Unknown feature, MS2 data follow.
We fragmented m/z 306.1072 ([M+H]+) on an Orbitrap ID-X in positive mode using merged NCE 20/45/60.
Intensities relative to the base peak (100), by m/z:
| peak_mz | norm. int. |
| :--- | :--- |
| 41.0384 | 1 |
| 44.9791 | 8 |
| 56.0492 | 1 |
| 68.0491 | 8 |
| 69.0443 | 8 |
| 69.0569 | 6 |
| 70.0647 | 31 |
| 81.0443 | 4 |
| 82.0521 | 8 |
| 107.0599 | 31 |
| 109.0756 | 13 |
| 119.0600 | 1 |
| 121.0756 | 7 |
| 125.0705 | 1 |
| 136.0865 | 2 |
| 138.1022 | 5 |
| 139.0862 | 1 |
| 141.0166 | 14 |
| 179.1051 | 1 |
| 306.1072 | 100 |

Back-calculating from [M+H]+, 306.1072 - 1.0073 yields a neutral mass of 305.0999 Da.
Mass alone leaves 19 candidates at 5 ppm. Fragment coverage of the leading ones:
C15H16FN3OS +0.4 ppm, 100%
C12H17F2N3O2S -3.4 ppm, 100%
C14H15N3O5 -4.1 ppm, 95%
Coverage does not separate C15H16FN3OS from C12H17F2N3O2S; the formula is C15H16FN3OS (+0.4 ppm, RDBE 9).
Candidate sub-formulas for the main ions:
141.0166 C7H6FS+, loss of C8H11N3O
121.0756 C7H9N2+, loss of C8H8FNOS
109.0756 C6H9N2+, loss of C9H8FNOS
107.0599 C6H7N2+, loss of C9H10FNOS
82.0521 C4H6N2+, loss of C11H11FNOS
70.0647 C4H8N+, loss of C11H9FN2OS
69.0443 C3H5N2+, loss of C12H12FNOS
68.0491 C4H6N+, loss of C11H11FN2OS
44.9791 CHS+, loss of C14H16FN3O
Explained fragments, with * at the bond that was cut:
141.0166 *CSc1ccc(F)cc1
121.0756 *CC(C*)Cn1ccnc1
82.0521 *Cn1ccnc1
70.0647 *CC1CN(*)C1
We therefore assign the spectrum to O=C(CSc1ccc(F)cc1)N1CC(Cn2ccnc2)C1, a compound of formula C15H16FN3OS.
